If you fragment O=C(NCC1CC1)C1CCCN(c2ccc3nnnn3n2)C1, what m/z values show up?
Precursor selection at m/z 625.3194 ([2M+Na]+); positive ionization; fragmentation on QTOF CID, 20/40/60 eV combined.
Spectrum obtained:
dominant (> 30 %): 324.1532 [C14H19N7NaO+],179.1175 [C10H15N2O+]
intermediate (5–30 %): 147.0946,219.1501,130.0297,151.0873 [C8H11N2O+]
minor (≤ 5 %): 148.0764 [C9H10NO+],86.0987
